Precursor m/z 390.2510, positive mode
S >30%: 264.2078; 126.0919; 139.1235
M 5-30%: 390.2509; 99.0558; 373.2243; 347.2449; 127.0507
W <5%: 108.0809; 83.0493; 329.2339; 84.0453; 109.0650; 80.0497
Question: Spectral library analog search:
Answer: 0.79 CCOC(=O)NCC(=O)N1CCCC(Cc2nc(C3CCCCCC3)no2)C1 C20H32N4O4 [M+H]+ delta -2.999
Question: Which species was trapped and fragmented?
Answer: [M+H]+
Question: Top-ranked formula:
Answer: C20H31N5O3
Question: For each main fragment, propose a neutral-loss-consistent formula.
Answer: 373.2243 C20H29N4O3+, 347.2449 C19H31N4O2+, 264.2078 C15H26N3O+, 139.1235 C8H15N2+, 127.0507 C5H7N2O2+, 126.0919 C7H12NO+, 108.0809 C7H10N+, 99.0558 C4H7N2O+
Question: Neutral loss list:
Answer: H3N (ammonia) to 373.2243, CHNO (isocyanic acid) to 347.2449
Question: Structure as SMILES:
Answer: O=C(N1CCCC(Cc2nc(C3CCCCCC3)no2)C1)C1(NC(N)=O)CC1
Question: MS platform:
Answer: Bruker timsTOF Pro 2
Question: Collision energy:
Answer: 20/40/60 eV combined
Question: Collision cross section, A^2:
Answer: 192.6
